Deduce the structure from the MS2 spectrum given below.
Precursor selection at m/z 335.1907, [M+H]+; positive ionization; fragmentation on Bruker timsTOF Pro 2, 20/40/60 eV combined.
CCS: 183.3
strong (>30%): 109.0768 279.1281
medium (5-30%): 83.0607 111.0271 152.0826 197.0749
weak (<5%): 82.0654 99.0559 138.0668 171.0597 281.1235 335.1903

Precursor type [M+H]+; M(neutral) = 335.1907 - 1.0073 = 334.1834 Da.
Accurate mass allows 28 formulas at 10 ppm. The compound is C17H26N4OS (+2.1 ppm, 7 rings plus double bonds).
Diagnostic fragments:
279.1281 C13H19N4OS+, loss of butene (C4H8)
197.0749 C9H13N2OS+, loss of C8H14N2
152.0826 C7H10N3O+, loss of C10H17NS
111.0271 C6H7S+, loss of C11H20N4O
109.0768 C6H9N2+, loss of C11H18N2OS
83.0607 C4H7N2+, loss of C13H20N2OS
Substructures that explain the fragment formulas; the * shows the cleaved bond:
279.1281 *n1cc(C(C)NC(=O)NCc2ccc(C)s2)c(C)n1
197.0749 *C(C)NC(=O)NCc1ccc(C)s1
152.0826 *C(=O)NC(C)c1cn(*)nc1C
111.0271 *Cc1ccc(C)s1
Structure: Cc1ccc(CNC(=O)NC(C)c2cn(C(C)(C)C)nc2C)s1 (C17H26N4OS).
